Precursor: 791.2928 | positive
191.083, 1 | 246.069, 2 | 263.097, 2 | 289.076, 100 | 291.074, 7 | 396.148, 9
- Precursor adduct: [2M+H]+
- Proposed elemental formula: C20H21N5O2S
- What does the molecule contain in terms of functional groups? amide, imide, urea, thioether, benzene ring
- Translate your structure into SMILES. C(NC(=O)NC(=O)CSc1nnc(-c2ccccc2)n1CC)c1ccccc1
- Instrument: Bruker timsTOF Pro 2
- Collision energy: 40 eV
- Collision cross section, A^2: 263.7
